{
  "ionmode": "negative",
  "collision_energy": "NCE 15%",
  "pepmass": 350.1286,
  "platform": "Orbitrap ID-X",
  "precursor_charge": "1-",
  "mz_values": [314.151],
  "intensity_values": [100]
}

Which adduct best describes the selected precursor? [M+Cl]-
Possible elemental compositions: C10H21N9OS (+0.7 ppm), C9H23ClFN7O2 (+2.0 ppm), C17H21N3O3 (+2.9 ppm), C14H25ClF3NO (+4.8 ppm), C15H18FN7 (-5.0 ppm); 17 CHNOPSFCl formulas within 5 ppm
Which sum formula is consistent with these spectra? C17H21N3O3
Inferred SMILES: COc1cccc(-c2cc(NC(=O)C3CCOCC3)n(C)n2)c1
